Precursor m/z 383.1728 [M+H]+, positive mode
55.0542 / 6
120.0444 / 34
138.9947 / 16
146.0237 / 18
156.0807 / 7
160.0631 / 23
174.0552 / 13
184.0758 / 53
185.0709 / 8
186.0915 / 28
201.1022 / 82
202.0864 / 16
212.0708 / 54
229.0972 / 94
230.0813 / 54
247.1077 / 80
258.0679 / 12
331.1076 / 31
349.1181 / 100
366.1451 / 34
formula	C20H22N4O4
name	N,N'-bis(2-carbamoylphenyl)hexanediamide
smiles	N(C(=O)CCCCC(=O)Nc1ccccc1C(N)=O)c1ccccc1C(N)=O
instrument	Orbitrap ID-X, MSn scans merged into one pseudo-MS2
collision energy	stepped or merged NCE 15/20/40/60
